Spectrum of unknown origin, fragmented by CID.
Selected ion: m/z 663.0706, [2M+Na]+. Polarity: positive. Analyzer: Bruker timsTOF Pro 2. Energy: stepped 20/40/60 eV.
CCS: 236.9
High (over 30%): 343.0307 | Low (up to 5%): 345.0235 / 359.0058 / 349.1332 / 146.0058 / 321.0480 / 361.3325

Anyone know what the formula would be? C13H12N4O2S2. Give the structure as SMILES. Cc1ccsc1-c1nnc(SCc2noc(C3CC3)n2)o1. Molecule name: 2-{[(5-cyclopropyl-1,2,4-oxadiazol-3-yl)methyl]sulfanyl}-5-(3-methylthiophen-2-yl)-1,3,4-oxadiazole.
